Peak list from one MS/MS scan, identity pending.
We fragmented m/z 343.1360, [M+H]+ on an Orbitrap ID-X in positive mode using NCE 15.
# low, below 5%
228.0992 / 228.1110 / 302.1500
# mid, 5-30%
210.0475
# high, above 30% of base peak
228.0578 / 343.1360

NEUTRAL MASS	342.1292
PRECURSOR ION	C18H17F2N4O+
FRAGMENTS	228.0578 C12H7FN3O+, 210.0475 C9H6F2N3O+
FORMULA	C18H16F2N4O
RDBE	12
GROUPS	amide, benzene ring, pyrazole, pyrimidine
SMILES	Cc1cc(C(F)F)n2ncc(C(=O)N3CCc4ccccc4C3)c2n1
